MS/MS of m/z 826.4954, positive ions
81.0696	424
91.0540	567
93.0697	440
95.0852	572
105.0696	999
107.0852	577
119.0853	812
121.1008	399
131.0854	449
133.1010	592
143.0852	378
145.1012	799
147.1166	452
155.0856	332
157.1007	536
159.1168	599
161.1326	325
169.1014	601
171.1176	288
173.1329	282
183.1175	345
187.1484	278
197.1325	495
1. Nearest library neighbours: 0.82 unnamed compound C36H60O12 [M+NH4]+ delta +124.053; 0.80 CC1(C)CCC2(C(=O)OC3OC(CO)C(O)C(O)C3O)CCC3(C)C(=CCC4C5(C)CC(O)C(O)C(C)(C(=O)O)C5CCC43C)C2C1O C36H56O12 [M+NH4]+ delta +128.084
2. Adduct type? [M+NH4]+
3. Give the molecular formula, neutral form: C43H68O14
4. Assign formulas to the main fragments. 159.1168 C12H15+, 145.1012 C11H13+, 133.1010 C10H13+, 119.0853 C9H11+, 107.0852 C8H11+, 105.0696 C8H9+, 95.0852 C7H11+, 91.0540 C7H7+
5. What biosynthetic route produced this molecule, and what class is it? Terpenoids > Triterpenoids
6. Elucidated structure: CCC(C)C(=O)OC1C(O)C2(COC(C)=O)C(O)CC3(C)C(=CCC4C5(C)CCC(OC6OC(C(=O)O)C(O)C(O)C6O)C(C)(CO)C5CCC43C)C2CC1(C)C
7. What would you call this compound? Gymnemic acid II
8. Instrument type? Orbitrap ID-X
9. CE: 60% (normalized)
